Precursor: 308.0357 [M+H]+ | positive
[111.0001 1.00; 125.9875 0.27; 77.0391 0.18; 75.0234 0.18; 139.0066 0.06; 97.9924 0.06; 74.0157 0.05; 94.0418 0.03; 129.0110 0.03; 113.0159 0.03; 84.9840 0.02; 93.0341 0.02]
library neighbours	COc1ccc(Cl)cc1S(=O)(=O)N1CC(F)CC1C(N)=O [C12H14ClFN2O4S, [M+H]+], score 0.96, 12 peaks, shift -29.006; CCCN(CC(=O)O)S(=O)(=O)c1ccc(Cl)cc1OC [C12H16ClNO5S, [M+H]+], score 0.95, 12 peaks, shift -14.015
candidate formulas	C11H14ClNO5S (+1.0 ppm), C12H10ClN5OS (-3.4 ppm), C8H12ClF2NO7 (+4.5 ppm), C9H13ClF3NO3S (+8.9 ppm); 71 CHNOPSFCl formulas within 10 ppm
formula	C11H14ClNO5S
diagnostic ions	77.0391 = phenyl
groups	carboxylic acid, methoxy, sulfonamide, benzene ring, aryl chloride
name	3-(N-methyl-5-chloro-2-methoxybenzenesulfonamido)propanoic acid
smiles	COc1ccc(Cl)cc1S(=O)(=O)N(C)CCC(=O)O
instrument	Bruker timsTOF Pro 2
collision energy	60 eV
ccs	159.4
